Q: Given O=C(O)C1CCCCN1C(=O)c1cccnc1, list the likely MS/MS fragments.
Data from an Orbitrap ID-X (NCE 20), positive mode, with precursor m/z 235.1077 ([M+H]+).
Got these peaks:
235.1077 (100)
108.0443 (8)
84.0806 (6)
124.0393 (3)
191.1178 (2)
